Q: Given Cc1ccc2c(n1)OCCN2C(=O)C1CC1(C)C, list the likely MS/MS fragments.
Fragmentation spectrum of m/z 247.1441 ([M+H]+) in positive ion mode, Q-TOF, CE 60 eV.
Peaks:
65.0390 22
77.0387 23
80.0495 100
92.0496 56
94.0652 23
95.0602 28
117.0451 23
133.0761 21
